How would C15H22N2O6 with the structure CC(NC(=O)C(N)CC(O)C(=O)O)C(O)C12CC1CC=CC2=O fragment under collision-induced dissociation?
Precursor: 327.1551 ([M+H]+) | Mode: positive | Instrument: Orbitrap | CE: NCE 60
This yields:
{"msms": [[43.018,19,"C2H3O+"],[74.023,45],[79.054,20,"C6H7+"],[91.054,100,"C7H7+"],[107.049,81,"C7H7O+"],[117.070,17,"C9H9+"],[119.085,40,"C9H11+"],[128.062,21,"C10H8+"],[129.070,56,"C10H9+"],[131.073,14,"C9H9N+"],[146.096,17,"C10H12N+"],[147.080,38,"C10H11O+"]]}
